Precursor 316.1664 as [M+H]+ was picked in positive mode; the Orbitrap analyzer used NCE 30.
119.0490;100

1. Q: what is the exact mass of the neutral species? 315.1583
2. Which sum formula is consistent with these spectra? C17H21N3O3
3. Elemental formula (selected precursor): C17H22N3O3+
4. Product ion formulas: 119.0490 C8H7O+
5. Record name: 1,3-dimethyl-8-(2-methylbenzoyl)-1,3,8-triazaspiro[4.5]decane-2,4-dione
6. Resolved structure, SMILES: c1ccc(C)c(C(=O)N2CCC3(CC2)C(=O)N(C)C(=O)N3C)c1
